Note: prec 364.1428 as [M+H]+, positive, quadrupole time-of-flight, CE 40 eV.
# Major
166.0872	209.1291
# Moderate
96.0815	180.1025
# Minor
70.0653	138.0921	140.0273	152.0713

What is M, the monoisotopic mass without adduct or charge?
363.1350
Which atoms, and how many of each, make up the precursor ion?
C18H23ClN3O3+
Interpreted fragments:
209.1291 C11H17N2O2+; 166.0872 C9H12NO2+; 96.0815 C6H10N+
Interpret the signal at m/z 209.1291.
C11H17N2O2+
Loss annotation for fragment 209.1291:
C7H6ClNO
Suggest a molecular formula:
C18H22ClN3O3
RDBE:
9
Groups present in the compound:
amide; imide; tertiary amine; benzene ring; piperidine; aryl chloride
What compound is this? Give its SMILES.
O=C1CCCC(=O)N1C1CCN(CC(=O)Nc2ccc(Cl)cc2)CC1
Exam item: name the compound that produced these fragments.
N-(4-chlorophenyl)-2-{2,6-dioxo-[1,4'-bipiperidin]-1'-yl}acetamide
